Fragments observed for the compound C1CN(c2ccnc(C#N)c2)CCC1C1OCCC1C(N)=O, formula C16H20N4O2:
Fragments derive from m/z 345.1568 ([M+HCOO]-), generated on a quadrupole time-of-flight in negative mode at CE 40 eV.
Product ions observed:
strong (>30%): 226.1348 118.0408
medium (5-30%): 256.1448 131.0493
weak (<5%): 95.0864
Collision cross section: 197.6
